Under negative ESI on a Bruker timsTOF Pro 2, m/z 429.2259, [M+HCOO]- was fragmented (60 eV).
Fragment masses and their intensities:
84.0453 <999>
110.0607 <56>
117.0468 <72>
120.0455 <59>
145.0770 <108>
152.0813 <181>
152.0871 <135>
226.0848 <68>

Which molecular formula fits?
C20H28N6O2
Output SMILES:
CCc1nn(C)cc1C(=O)N1CC(CNC(=O)C2CC2)C(c2cncn2C)C1
